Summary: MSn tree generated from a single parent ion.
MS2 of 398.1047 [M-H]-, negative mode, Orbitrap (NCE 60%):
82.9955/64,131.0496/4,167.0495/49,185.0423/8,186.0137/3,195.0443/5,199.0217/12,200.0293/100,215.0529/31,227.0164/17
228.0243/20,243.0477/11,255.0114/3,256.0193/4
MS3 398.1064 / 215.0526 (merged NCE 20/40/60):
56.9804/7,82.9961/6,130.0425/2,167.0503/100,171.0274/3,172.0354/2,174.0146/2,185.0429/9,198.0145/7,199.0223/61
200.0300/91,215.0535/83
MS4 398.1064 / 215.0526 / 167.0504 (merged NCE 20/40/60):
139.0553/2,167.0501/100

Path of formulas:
C21H20NO5S-, minus C8H9NO4 gives C13H11OS-, minus CH4S gives C12H7O-
formula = C21H21NO5S
smiles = COc1cccc(C2C(C(=O)c3cccs3)=C(O)C(=O)N2CC2CCCO2)c1
name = 4-hydroxy-2-(3-methoxyphenyl)-1-(oxolan-2-ylmethyl)-3-(thiophene-2-carbonyl)-2H-pyrrol-5-one
